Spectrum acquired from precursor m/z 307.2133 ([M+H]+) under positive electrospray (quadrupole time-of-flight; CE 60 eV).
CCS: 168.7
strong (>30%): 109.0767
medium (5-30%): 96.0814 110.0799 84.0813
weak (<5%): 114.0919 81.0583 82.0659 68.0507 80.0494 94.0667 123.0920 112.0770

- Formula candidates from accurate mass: C9H26N10S (-0.8 ppm), C16H26N4O2 (+1.5 ppm), C13H30N4O2S (-9.5 ppm); 11 CHNOPSFCl formulas within 10 ppm
- Which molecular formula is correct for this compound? C16H26N4O2
- Note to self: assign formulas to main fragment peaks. 109.0767 C6H9N2+; 96.0814 C6H10N+; 84.0813 C5H10N+
- Which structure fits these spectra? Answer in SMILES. Cc1c(CCC(=O)N2CCOC3CCN(C)CC32)cnn1C
- Identified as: 3-(1,5-dimethyl-1H-pyrazol-4-yl)-1-{6-methyl-octahydro-2H-pyrido[4,3-b][1,4]oxazin-4-yl}propan-1-one
